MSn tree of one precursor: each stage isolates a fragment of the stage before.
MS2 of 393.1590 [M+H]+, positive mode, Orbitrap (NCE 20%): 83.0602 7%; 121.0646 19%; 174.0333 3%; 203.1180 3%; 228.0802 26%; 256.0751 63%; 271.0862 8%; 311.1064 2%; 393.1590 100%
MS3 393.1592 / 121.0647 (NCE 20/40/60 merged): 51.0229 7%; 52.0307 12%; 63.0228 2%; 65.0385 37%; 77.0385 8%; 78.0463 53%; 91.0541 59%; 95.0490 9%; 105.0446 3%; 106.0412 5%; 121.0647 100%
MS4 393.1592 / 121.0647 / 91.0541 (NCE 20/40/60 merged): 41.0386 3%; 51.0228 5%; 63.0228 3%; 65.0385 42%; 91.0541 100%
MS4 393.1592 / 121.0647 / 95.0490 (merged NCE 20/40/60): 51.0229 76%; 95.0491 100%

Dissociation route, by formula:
C18H25N4O4S+, minus C10H16N4O3S gives C8H9O+, minus CH2O gives C7H7+
C18H25N4O4S+, minus C10H16N4O3S gives C8H9O+, minus C2H2 gives C6H7O+
1. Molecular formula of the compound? C18H24N4O4S
2. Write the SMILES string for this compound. COc1cccc(CNC(=O)C2CCN(S(=O)(=O)c3cn(C)cn3)CC2)c1
3. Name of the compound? N-[(3-METHOXYPHENYL)METHYL]-1-[(1-METHYL-1H-IMIDAZOL-4-YL)SULFONYL]PIPERIDINE-4-CARBOXAMIDE
